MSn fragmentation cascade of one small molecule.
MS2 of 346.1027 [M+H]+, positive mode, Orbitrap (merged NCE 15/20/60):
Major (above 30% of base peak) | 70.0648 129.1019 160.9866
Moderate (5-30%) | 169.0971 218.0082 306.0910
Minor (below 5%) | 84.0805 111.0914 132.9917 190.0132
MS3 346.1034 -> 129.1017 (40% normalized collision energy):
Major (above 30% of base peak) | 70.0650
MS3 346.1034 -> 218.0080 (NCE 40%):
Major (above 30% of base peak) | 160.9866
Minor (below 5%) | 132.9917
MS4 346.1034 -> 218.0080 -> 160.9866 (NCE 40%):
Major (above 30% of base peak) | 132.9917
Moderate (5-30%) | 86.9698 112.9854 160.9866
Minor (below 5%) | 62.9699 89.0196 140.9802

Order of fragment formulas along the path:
C14H18F2N3O3S+ -(C8H5F2NO2S)-> C6H13N2O+
C14H18F2N3O3S+ -(C6H12N2O)-> C8H6F2NO2S+ -(C2H3NO)-> C6H3F2OS+
{"formula": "C14H17F2N3O3S", "smiles": "CNC(=O)C1CCCN1C(=O)CNC(=O)c1ccsc1C(F)F"}
